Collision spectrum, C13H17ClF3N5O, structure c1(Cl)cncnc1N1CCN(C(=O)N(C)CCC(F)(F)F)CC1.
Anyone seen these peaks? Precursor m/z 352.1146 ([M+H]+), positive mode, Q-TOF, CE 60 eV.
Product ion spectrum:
> 77.0203[0.06] "C3H3F2+"
> 90.0358[1.00]
> 102.0109[0.07]
> 103.0064[0.07]
> 129.0221[0.30]
> 130.0171[0.04] "C4H5ClN3+"
> 142.0176[0.02]
> 154.0479[0.05] "C5H7F3NO+"
> 156.0331[0.09]
> 183.0440[0.03]
> 223.1058[0.06]
Ion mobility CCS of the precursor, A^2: 167.3
